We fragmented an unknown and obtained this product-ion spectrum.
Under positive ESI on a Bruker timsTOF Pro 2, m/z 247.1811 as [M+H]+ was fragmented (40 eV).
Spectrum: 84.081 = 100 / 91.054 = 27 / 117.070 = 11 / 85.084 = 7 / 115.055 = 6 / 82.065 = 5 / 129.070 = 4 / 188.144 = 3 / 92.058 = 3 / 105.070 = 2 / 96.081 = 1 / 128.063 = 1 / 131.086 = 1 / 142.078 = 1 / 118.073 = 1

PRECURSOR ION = C15H23N2O+
FRAGMENTS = 117.070 C9H9+; 91.054 C7H7+; 84.081 C5H10N+
FORMULA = C15H22N2O
GROUPS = amide, tertiary amine, benzene ring, pyrrolidine
SMILES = CNC(=O)CN1CCCC1CCc1ccccc1
